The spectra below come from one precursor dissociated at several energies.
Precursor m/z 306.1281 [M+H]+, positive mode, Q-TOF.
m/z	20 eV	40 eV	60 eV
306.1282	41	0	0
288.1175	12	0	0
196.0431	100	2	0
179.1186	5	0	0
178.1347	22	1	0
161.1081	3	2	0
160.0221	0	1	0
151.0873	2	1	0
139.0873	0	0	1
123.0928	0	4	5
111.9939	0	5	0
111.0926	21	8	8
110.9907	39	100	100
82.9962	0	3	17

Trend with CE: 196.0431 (C9H10NO2S+) dominant early, 110.9907 (C5H3OS+) dominant late.
- Which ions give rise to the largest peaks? 288.1175 C15H18N3OS+; 196.0431 C9H10NO2S+; 178.1347 C10H16N3+; 111.0926 C6H11N2+; 110.9907 C5H3OS+; 82.9962 C4H3S+
- Which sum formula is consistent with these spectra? C15H19N3O2S
- Compound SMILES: Cc1nn(C)c(C)c1C1OCCC1NC(=O)c1ccsc1
- Identify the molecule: N-[(2R,3S)-2-(1,3,5-trimethyl-1H-pyrazol-4-yl)oxolan-3-yl]thiophene-3-carboxamide
